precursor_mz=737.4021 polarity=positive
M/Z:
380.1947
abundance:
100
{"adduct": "[2M+Na]+", "formula": "C20H27N3O3", "instrument": "Bruker timsTOF Pro 2", "collision_energy": "60 eV", "ccs": "278.0"}
